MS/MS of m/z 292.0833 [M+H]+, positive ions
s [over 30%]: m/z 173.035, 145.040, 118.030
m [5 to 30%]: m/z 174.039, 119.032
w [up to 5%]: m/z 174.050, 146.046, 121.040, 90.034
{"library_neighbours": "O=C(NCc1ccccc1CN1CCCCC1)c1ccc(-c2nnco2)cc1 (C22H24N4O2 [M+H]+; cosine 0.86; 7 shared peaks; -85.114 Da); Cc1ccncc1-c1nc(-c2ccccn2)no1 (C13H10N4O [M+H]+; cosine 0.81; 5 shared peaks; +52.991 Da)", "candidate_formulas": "C9H14ClF4N3O (-0.4 ppm), C15H9N5O2 (+1.4 ppm), C7H13F4N5OS (-5.7 ppm), C10H15FN3O4P (-8.2 ppm), C11H15ClFN3O3 (-8.8 ppm); 41 CHNOPSFCl formulas within 10 ppm", "formula": "C15H9N5O2", "groups": "benzene ring; pyridine; pyrimidine", "smiles": "c1cc2c(=O)[nH]cnc2cc1-c1nc(-c2ccccn2)no1", "instrument": "Bruker timsTOF Pro 2", "collision_energy": "40 eV", "ccs": "169.7"}
